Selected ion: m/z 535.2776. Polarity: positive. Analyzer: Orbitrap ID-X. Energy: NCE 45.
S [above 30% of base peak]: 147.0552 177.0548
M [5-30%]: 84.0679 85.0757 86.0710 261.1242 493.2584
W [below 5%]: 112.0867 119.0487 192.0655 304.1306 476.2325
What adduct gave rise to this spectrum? [M+H]+
Report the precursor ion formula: C27H35N8O4+
Note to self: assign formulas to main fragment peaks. 261.1242 C14H17N2O3+; 192.0655 C10H10NO3+; 177.0548 C10H9O3+; 147.0552 C8H7N2O+; 86.0710 C3H8N3+; 85.0757 C4H9N2+; 84.0679 C4H8N2+
Identify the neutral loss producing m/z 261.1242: C13H18N6O
From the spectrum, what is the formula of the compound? C27H34N8O4
Connectivity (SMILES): COC(=O)c1cc(CN2CCN(C(=N)N)CC2)cc(C(=O)N2CCN(C(=O)c3ccc(C(=N)N)cc3)CC2)c1
